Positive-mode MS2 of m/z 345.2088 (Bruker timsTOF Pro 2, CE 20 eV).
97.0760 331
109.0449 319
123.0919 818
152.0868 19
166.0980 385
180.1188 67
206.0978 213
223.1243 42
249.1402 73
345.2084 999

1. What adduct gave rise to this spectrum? [M+H]+
2. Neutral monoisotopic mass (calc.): 344.2012
3. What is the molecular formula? C19H25FN4O
4. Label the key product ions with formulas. 249.1402 C14H18FN2O+, 223.1243 C12H16FN2O+, 206.0978 C12H13FNO+, 180.1188 C11H15FN+, 166.0980 C8H12N3O+, 123.0919 C7H11N2+, 109.0449 C7H6F+, 97.0760 C5H9N2+
5. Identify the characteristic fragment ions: 109.0449 = fluorobenzyl
6. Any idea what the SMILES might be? Cc1nn(C)cc1C(C)NC(=O)N(Cc1ccc(F)cc1)CC1CC1
